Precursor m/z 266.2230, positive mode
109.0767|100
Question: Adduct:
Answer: [M+H]+
Question: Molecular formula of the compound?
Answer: C15H27N3O
Question: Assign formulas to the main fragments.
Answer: 109.0767 C6H9N2+
Question: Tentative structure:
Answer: Cc1c(CNCC2CCOC2C(C)(C)C)cnn1C
Question: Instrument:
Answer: Bruker timsTOF Pro 2
Question: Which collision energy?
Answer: stepped 20/40/60 eV
Question: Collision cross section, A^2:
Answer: 230.0
